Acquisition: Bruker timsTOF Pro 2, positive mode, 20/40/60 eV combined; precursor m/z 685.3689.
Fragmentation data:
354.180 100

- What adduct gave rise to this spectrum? [2M+Na]+
- State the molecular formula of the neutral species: C18H25N3O3
- Major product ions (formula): 354.180 C18H25N3NaO3+
